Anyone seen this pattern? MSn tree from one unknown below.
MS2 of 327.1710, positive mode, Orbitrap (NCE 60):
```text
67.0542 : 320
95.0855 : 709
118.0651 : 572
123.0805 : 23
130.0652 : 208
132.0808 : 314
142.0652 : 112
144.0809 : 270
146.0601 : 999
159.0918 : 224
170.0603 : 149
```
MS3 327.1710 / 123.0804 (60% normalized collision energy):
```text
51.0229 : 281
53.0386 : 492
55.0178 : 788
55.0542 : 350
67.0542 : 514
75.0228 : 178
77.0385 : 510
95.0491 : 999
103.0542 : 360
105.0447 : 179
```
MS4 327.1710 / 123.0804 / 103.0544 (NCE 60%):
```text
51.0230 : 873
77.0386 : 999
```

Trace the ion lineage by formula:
C19H23N2O3+, minus C11H12N2O2 gives C8H11O+, minus H4O gives C8H7+
- Which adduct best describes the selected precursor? [M+H]+
- What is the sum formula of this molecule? C19H22N2O3
- Report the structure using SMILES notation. N(C(=O)CC1=CCCCC1)C(Cc1c[nH]c2ccccc12)C(=O)O
